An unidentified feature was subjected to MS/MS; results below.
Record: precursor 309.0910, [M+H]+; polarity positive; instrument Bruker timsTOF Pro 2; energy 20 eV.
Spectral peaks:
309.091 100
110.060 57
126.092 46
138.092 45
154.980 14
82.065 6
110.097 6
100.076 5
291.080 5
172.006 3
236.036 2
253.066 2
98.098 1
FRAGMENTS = 154.980 C6H3O3S+, 138.092 C8H12NO+, 126.092 C7H12NO+, 110.060 C6H8NO+, 82.065 C5H8N+
FORMULA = C14H16N2O4S
GROUPS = carboxylic acid, amide, thiophene
SMILES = CCc1noc(CC)c1CNC(=O)c1ccc(C(=O)O)s1
